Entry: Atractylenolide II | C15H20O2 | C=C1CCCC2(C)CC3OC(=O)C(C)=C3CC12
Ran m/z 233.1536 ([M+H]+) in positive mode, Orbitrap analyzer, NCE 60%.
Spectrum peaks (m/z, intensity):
79.054	43
81.070	40
91.054	75
95.085	30
105.070	100
131.085	70
145.101	31
159.080	30
